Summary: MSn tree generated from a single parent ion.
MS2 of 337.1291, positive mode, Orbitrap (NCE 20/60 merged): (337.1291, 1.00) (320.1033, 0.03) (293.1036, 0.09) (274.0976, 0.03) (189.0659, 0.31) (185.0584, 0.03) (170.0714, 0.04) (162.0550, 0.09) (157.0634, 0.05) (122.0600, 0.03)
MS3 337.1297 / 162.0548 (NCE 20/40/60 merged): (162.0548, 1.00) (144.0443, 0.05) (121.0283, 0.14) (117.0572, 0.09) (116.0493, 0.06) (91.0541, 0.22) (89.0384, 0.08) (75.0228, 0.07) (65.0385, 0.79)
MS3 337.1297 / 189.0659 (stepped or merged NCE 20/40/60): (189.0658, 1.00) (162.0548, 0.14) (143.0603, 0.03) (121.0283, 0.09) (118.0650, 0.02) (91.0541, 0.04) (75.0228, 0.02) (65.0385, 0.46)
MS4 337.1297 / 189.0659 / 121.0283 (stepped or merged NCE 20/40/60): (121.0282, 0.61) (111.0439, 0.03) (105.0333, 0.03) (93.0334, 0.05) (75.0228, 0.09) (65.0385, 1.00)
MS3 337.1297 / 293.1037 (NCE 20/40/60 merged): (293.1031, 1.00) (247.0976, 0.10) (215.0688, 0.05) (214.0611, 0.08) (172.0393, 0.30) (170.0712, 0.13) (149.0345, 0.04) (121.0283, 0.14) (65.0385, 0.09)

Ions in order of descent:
C18H17N4O3+, minus C2H4O gives C16H13N4O2+
adduct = [M+H]+
formula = C18H16N4O3
smiles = COc1ccc(Nc2nccc(Nc3cccc(C(=O)O)c3)n2)cc1
